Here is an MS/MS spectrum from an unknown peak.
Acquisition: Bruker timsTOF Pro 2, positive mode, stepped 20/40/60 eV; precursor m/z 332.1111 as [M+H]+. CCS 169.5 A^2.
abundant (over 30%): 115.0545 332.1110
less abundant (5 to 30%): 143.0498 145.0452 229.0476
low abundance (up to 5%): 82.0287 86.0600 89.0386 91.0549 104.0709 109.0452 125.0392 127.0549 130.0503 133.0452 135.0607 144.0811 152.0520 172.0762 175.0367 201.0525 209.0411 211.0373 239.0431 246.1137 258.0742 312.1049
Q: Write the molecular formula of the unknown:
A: C15H16F3NO4
Q: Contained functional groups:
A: amide; alcohol; benzene ring; trifluoromethyl
Q: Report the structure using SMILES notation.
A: FC(F)(F)Oc1ccccc1C1CC1C(=O)N1CC(O)(CO)C1
